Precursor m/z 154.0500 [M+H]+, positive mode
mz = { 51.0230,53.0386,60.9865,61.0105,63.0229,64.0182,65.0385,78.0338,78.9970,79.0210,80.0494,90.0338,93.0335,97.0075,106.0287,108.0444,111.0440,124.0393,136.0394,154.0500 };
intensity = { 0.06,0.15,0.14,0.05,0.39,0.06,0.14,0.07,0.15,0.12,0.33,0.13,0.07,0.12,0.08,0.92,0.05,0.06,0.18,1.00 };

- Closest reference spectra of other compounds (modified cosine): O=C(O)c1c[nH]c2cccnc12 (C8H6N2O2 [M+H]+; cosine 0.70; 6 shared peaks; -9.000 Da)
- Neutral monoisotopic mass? 153.0426
- What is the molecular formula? C7H7NO3
- Fragmentation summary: 136.0394 C7H6NO2+; 108.0444 C6H6NO+; 106.0287 C6H4NO+; 90.0338 C6H4N+; 80.0494 C5H6N+; 78.0338 C5H4N+; 65.0385 C5H5+; 63.0229 C5H3+
- What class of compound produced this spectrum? Benzoic acids and derivatives
- Suggested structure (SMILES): Nc1cc(C(=O)O)ccc1O
- Any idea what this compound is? 3-Amino-4-hydroxybenzoic acid
- Literature-reported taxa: Streptomyces griseus
- Instrument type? Orbitrap ID-X, MSn scans merged into one pseudo-MS2
- Collision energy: stepped or merged NCE 20/40/45/60
